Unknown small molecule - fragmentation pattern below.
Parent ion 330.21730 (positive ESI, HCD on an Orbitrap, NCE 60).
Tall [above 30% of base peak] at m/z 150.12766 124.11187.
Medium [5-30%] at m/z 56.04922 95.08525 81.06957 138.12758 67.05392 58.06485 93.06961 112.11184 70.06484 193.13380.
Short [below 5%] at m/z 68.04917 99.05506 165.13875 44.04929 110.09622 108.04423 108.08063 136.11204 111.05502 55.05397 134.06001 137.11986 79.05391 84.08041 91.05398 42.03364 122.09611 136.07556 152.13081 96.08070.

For [M+H]+ the neutral molecule weighs 330.21730 - 1.0073 = 329.2100.
Filtering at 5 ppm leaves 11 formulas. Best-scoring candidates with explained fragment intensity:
C19H27N3O2 -0.9 ppm, 100%
C12H24FN9O +3.8 ppm, 100%
C16H28FN3O3 -4.4 ppm, 99%
Tie-break: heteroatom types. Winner C19H27N3O2 (-0.9 ppm, RDBE 8); runner-up C12H24FN9O needs more element kinds.
Peak-by-peak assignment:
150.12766 C10H16N+, loss of C9H12N2O2
138.12758 C9H16N+, loss of C10H12N2O2
124.11187 C8H14N+, loss of C11H14N2O2
95.08525 C7H11+, loss of C12H17N3O2
93.06961 C7H9+, loss of C12H19N3O2
81.06957 C6H9+, loss of C13H19N3O2
67.05392 C5H7+, loss of C14H21N3O2
58.06485 C3H8N+, loss of C16H20N2O2
56.04922 C3H6N+, loss of C16H22N2O2
The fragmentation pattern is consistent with CCOc1ccc(NC(=O)N2CC(N3CC4CCCC4C3)C2)cc1, formula C19H27N3O2.
